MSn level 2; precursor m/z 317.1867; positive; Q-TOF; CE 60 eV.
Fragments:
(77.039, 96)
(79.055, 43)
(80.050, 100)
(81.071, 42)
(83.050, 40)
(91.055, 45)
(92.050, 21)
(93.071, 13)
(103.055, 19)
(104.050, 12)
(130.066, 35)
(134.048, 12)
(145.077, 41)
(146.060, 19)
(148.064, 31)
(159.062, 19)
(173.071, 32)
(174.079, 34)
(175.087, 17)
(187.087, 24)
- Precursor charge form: [M+H]+
- Motif-indicating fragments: 77.039 = phenyl
- Formula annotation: C18H24N2O3
- Title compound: 2-cyclopropyl-N-[2-methoxy-1-(oxan-4-yl)ethyl]-1,3-benzoxazol-6-amine
- Predicted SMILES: COCC(Nc1ccc2nc(C3CC3)oc2c1)C1CCOCC1
